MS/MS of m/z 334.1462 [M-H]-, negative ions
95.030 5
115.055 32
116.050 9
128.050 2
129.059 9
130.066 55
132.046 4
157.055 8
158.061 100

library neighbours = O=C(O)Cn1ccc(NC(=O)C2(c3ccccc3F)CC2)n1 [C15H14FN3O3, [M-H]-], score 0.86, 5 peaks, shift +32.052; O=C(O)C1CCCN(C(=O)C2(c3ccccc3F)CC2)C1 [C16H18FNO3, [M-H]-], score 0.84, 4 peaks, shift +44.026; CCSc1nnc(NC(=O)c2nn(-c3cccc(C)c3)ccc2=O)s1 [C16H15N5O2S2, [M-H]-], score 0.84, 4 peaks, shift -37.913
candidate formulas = C10H24ClF2N5O3 (-0.3 ppm), C18H22FNO4 (+0.6 ppm), C14H27ClN3O2P (+1.6 ppm), C8H21ClF3N9 (-7.7 ppm), C14H18FN7O2 (+8.6 ppm); 41 CHNOPSFCl formulas within 10 ppm
formula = C18H22FNO4
precursor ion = C18H21FNO4-
fragments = 158.061 C10H8NO-, 132.046 C8H6NO-, 130.066 C9H8N-, 129.059 C9H7N-, 116.050 C8H6N-, 115.055 C9H7-, 95.030 C6H4F-
groups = carboxylic acid, amide, benzene ring, aryl fluoride
smiles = O=C(O)C(CNC(=O)C1(c2ccccc2F)CC1)C1CCOCC1
name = 3-{[1-(2-fluorophenyl)cyclopropyl]formamido}-2-(oxan-4-yl)propanoic acid
instrument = Bruker timsTOF Pro 2
collision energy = 60 eV
ccs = 180.0
